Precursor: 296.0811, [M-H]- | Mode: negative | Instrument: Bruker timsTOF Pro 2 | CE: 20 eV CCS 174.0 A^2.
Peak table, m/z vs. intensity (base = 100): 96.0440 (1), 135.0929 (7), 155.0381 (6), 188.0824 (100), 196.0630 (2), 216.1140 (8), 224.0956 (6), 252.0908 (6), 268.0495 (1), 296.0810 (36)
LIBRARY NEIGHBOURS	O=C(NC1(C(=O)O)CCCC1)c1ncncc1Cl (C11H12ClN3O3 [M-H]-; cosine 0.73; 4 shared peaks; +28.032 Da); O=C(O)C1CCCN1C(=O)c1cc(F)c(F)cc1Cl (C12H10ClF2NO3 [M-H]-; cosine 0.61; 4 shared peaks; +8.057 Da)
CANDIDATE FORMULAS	C13H16ClN3O3 (+1.2 ppm), C11H12FN5O4 (+3.5 ppm), C11H21ClNO4P (-4.4 ppm), C11H20FNO3S2 (+5.1 ppm); 34 CHNOPSFCl formulas within 10 ppm
FORMULA	C13H16ClN3O3
FRAGMENTS	252.0908 C12H15ClN3O-, 224.0956 C11H15ClN3-, 216.1140 C12H14N3O-, 188.0824 C10H10N3O-, 155.0381 C7H8ClN2-
NEUTRAL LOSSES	CO2 (carbon dioxide) to 252.0908
SMILES	CC(C)c1ncc(Cl)c(C(=O)NC2(C(=O)O)CCC2)n1
